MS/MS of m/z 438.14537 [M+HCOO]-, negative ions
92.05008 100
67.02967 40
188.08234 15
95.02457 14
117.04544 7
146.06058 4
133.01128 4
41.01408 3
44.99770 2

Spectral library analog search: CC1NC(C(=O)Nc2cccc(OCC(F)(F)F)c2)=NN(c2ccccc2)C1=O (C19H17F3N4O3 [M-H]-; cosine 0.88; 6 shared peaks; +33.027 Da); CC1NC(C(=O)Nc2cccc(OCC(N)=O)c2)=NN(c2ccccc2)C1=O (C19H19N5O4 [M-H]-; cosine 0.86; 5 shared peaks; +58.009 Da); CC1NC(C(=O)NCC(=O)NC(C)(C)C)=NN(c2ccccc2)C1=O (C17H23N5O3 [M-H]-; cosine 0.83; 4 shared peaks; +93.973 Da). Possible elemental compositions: C17H23N5O4S (+0.2 ppm), C15H17F2N9O2 (-0.4 ppm), C12H27NO13 (-2.7 ppm), C13H22F2N7O3P (-4.6 ppm); 62 CHNOPSFCl formulas within 5 ppm. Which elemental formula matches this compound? C17H23N5O4S. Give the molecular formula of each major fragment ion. 146.06058 C9H8NO-, 117.04544 C7H5N2-, 95.02457 C4H3N2O-, 92.05008 C6H6N-, 67.02967 C3H3N2-. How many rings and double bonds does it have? 9. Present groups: amide, lactam, sulfone, tertiary amine, benzene ring. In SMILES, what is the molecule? CC1N=C(C(=O)NCCN2CCS(=O)(=O)CC2)NN(c2ccccc2)C1=O. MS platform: Orbitrap ID-X. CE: NCE 60.
